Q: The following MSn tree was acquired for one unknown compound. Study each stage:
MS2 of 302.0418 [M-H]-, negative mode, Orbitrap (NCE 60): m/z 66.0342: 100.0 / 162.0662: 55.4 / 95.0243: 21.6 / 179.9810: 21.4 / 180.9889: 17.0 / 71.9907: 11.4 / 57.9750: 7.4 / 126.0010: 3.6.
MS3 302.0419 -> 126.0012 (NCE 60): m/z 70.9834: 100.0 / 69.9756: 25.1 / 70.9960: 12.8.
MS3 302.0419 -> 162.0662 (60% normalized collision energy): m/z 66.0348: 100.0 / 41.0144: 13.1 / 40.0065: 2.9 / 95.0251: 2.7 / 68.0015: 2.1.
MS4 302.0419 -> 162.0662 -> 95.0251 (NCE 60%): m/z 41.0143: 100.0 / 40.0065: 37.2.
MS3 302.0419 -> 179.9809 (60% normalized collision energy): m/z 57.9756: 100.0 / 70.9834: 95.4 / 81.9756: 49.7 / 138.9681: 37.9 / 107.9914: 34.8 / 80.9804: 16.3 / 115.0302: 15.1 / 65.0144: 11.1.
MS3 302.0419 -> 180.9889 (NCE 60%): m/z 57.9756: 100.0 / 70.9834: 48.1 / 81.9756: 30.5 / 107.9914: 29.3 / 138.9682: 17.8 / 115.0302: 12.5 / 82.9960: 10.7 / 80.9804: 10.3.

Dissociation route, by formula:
C14H12N3OS2- -(C9H8N2S)-> C5H4NOS-
C14H12N3OS2- -(C7H8NO)-> C7H4N2S2-
C14H12N3OS2- -(C7H7NO)-> C7H5N2S2-
Formula	C14H13N3OS2
Smiles	O=C(CCn1cccc1)Nc1nc(-c2cccs2)cs1
